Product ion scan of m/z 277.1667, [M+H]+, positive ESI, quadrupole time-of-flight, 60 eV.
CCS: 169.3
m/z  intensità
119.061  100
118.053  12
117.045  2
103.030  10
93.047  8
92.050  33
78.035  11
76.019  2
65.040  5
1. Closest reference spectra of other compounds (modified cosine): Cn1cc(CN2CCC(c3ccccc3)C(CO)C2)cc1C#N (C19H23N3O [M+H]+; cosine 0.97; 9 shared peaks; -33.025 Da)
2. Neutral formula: C14H20N4O2
3. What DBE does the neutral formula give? 7
4. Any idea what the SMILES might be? C1N(Cc2cc(C#N)n(C)c2)CCCC1(O)CC(N)=O
